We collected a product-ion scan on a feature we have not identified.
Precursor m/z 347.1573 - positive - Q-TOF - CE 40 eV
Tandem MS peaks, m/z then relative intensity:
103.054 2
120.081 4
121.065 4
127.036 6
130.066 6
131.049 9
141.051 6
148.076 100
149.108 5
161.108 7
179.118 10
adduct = [M+H]+
formula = C19H20F2N2O2
smiles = CN(C(=O)CCc1ccc(F)cc1F)C1CCOC1c1cccnc1
